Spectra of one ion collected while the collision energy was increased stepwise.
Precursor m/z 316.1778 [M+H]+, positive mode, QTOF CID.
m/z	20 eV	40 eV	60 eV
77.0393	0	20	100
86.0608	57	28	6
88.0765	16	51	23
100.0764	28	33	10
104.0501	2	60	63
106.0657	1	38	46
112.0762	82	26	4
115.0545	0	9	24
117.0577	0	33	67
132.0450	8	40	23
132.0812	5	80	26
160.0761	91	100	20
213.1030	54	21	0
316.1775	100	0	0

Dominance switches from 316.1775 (C16H22N5O2+) to 77.0393 (C6H5+) across the collision energy range.
Note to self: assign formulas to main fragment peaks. 160.0761 C10H10NO+, 132.0812 C9H10N+, 132.0450 C8H6NO+, 117.0577 C8H7N+, 115.0545 C9H7+, 106.0657 C7H8N+, 104.0501 C7H6N+, 88.0765 C4H10NO+
Write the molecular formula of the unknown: C16H21N5O2
Annotation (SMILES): CN(CCO)Cc1cn(C2CCN(c3ccccc3)C2=O)nn1
